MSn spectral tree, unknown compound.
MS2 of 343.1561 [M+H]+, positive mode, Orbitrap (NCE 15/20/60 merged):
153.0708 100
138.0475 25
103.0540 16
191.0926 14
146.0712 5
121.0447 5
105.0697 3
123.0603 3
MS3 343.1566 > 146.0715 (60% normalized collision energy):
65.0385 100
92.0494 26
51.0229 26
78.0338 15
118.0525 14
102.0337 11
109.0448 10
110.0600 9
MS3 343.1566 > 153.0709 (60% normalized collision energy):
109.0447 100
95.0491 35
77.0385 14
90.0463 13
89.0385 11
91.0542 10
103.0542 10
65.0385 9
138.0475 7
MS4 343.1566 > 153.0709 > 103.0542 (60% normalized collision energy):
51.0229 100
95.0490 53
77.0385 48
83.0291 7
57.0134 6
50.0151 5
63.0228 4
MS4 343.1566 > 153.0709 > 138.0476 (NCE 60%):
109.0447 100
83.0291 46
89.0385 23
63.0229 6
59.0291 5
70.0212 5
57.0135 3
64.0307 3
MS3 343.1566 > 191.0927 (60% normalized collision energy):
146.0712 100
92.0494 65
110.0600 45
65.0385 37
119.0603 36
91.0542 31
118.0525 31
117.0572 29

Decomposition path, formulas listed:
C18H20FN4O2+ -(C10H12FNO2)-> C8H8N3+
C18H20FN4O2+ -(C9H10N4O)-> C9H10FO+ -(CH3FO)-> C8H7+
C18H20FN4O2+ -(C9H10N4O)-> C9H10FO+ -(CH3)-> C8H7FO+
C18H20FN4O2+ -(C9H9FO)-> C9H11N4O+
FORMULA	C18H19FN4O2
SMILES	COc1ccc(C(C)NC(=O)Cn2nc(C)c3cccnc32)cc1F
